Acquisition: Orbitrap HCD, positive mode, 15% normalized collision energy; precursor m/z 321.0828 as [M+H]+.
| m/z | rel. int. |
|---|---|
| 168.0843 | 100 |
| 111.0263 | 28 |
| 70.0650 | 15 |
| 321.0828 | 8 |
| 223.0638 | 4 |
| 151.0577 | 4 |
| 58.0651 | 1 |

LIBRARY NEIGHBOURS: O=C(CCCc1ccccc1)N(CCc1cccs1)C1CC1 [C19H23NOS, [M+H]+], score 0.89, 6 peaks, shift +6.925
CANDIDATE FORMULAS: C13H20O5S2 (+1.0 ppm), C16H17ClN2OS (+1.6 ppm), C14H16N4OS2 (-3.2 ppm), C8H15F3N4O4S (-3.4 ppm); 39 CHNOPSFCl formulas within 5 ppm
FORMULA: C16H17ClN2OS
GROUPS: urea, benzene ring, thiophene, aryl chloride
SMILES: O=C(Nc1ccccc1Cl)N(CCc1cccs1)C1CC1
